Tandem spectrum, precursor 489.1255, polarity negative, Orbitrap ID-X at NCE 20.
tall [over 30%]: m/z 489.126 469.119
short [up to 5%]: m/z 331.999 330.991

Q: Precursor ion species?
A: [M-H]-
Q: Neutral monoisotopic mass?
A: 490.1339
Q: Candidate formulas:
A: C13H23ClF3N10O3P (-1.0 ppm), C20H30Cl2F2O7 (-1.8 ppm), C24H25Cl2FN4O2 (-2.2 ppm), C24H28FN2O2PS2 (+2.8 ppm); 224 CHNOPSFCl formulas within 5 ppm
Q: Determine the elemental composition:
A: C24H25Cl2FN4O2
Q: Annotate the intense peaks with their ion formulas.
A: 469.119 C24H23Cl2N4O2-; 330.991 C15H7Cl2N3O2-
Q: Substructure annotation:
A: methoxy; tertiary amine; aniline nitrogen; benzene ring; pyrrolidine; pyrimidine; aryl fluoride
Q: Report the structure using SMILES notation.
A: COc1cc2c(Nc3ccc(Cl)c(Cl)c3F)ncnc2cc1OCC1CC2CN(C)CC2C1
Q: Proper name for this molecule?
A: Tesevatinib
